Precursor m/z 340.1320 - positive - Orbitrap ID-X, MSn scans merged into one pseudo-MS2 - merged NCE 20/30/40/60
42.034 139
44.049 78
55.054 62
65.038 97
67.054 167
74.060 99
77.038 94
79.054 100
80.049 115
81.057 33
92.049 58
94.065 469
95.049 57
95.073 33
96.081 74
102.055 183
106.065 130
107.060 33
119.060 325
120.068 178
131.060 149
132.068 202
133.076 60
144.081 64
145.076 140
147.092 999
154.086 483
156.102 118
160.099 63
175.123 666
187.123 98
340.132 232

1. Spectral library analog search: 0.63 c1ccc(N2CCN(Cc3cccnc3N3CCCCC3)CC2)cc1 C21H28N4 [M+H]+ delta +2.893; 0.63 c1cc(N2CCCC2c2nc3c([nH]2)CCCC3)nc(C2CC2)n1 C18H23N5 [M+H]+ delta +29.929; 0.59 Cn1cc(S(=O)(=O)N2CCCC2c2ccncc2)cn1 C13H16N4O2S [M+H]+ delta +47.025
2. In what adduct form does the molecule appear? [M+H]+
3. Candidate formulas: C13H23F2N3OS2 (-1.0 ppm), C15H21N3O4S (-1.6 ppm), C17H22ClNO4 (+2.9 ppm), C15H18F5NO2 (-3.1 ppm), C15H18FN3O5 (+4.9 ppm); 28 CHNOPSFCl formulas within 5 ppm
4. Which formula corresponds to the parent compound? C15H21N3O4S
5. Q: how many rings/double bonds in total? 7
6. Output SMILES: COC(=O)CN1CCC(N2c3ccccc3N(C)S2(=O)=O)CC1
